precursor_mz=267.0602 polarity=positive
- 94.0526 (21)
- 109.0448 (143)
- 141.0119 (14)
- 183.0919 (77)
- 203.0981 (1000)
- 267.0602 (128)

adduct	[M+H]+
candidate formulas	C7H14F3O5P (-0.6 ppm), C8H14ClF3O4 (-1.3 ppm), C12H11FN2O2S (+1.5 ppm), C7H6F4N6O (-3.8 ppm), C7H12ClFN6S (+4.7 ppm); 18 CHNOPSFCl formulas within 5 ppm
formula	C12H11FN2O2S
precursor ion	C12H12FN2O2S+
smiles	O=S(=O)(Cc1ccc(F)cc1)Nc1cccnc1
instrument	Orbitrap ID-X
collision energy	NCE 20
